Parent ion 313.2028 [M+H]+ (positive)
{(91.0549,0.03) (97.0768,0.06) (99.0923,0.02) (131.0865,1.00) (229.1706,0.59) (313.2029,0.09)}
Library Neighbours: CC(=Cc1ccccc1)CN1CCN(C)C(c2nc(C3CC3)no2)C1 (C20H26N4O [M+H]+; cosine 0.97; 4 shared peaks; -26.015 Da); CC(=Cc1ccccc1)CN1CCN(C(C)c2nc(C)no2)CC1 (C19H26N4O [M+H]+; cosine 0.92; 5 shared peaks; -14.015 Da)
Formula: C18H24N4O
Diagnostic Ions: 91.0549 = benzyl/tropylium
Groups: tertiary amine, benzene ring, piperazine
Smiles: CC(=Cc1ccccc1)CN1CCN(C)C(c2nc(C)no2)C1
Instrument: Bruker timsTOF Pro 2
Collision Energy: 20 eV
Ccs: 178.2
